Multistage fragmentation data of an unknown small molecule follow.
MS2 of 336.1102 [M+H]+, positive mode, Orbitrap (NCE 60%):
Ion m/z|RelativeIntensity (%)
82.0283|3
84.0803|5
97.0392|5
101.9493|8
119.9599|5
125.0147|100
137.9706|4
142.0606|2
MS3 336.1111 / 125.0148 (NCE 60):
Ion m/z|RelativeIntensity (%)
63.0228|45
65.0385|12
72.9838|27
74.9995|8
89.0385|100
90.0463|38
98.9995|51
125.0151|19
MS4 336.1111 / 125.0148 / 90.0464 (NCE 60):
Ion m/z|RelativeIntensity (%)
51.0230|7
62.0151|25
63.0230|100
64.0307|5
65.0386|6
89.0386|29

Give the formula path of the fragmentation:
C16H19ClN3O3+, minus C9H13N3O3 gives C7H6Cl+, minus Cl gives C7H6+
FORMULA	C16H18ClN3O3
SMILES	CCCC(C(=O)NCc1cc(=O)[nH]c(=O)[nH]1)c1ccc(Cl)cc1
